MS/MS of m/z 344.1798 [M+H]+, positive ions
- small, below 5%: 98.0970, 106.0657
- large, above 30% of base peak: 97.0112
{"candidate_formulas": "C19H25N3OS (+2.0 ppm), C21H26ClNO (+6.5 ppm), C19H22FN3O2 (+8.5 ppm); 42 CHNOPSFCl formulas within 10 ppm", "formula": "C19H25N3OS", "fragments": "97.0112 C5H5S+", "groups": "amide; secondary amine; tertiary amine; benzene ring; piperidine; thiophene", "smiles": "NC(=O)c1ccc(CNCC2CCN(Cc3cccs3)CC2)cc1", "instrument": "Bruker timsTOF Pro 2", "collision_energy": "60 eV", "ccs": "176.1"}
